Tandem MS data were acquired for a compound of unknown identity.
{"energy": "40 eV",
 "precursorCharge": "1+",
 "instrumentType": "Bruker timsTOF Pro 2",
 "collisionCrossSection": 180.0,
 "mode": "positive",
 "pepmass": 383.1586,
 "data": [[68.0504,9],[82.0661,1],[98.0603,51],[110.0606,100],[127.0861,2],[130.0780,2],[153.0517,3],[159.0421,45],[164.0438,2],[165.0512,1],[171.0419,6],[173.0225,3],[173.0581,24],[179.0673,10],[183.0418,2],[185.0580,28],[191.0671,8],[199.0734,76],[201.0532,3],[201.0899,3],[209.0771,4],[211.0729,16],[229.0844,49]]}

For [M+H]+ the neutral molecule weighs 383.1586 - 1.0073 = 382.1513.
formula_candidates=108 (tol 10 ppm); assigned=C19H21F3N2O3; error=+2.3 ppm; rdbe=9
My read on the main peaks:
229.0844 C12H12F3O+, loss of C7H10N2O2
199.0734 C11H10F3+, loss of C8H12N2O3
159.0421 C8H6F3+, loss of C11H16N2O3
110.0606 C6H8NO+, loss of C13H14F3NO2
98.0603 C5H8NO+, loss of C14H14F3NO2
Candidate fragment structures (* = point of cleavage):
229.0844 *C1(c2cccc(C(F)(F)F)c2)CCOCC1
110.0606 *Cc1c(C)noc1C
98.0603 *c1c(C)noc1C
Best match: Cc1noc(C)c1CNC(=O)C1(c2cccc(C(F)(F)F)c2)CCOCC1 [C19H21F3N2O3]
A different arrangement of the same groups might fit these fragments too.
